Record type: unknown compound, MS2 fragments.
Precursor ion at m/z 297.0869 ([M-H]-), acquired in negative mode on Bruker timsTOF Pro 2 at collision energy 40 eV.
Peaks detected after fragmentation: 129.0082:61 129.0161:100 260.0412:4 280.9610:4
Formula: C14H13F3N2O2
Smiles: OC(CNc1cccc(F)n1)COc1ccc(F)c(F)c1
Name: 1-(3,4-difluorophenoxy)-3-[(6-fluoropyridin-2-yl)amino]propan-2-ol
